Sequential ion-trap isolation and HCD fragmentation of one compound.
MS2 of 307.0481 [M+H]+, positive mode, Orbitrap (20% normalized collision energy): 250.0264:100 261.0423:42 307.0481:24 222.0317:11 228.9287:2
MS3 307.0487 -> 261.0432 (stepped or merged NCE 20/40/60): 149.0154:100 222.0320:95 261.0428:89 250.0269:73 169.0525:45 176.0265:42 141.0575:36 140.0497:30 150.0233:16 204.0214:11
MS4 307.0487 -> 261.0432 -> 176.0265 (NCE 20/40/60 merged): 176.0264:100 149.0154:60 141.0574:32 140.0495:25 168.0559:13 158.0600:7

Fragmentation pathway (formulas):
C14H12ClN2O4+ -(CH2O2)-> C13H10ClN2O2+ -(C3H3NO2)-> C10H7ClN+
Formula	C14H11ClN2O4
Class	Organic acids and derivatives > Carboxylic acids and derivatives > Amino acids, peptides, and analogues
Name	Vadadustat
Smiles	O=C(NCC(=O)O)c1ncc(-c2cccc(Cl)c2)cc1O
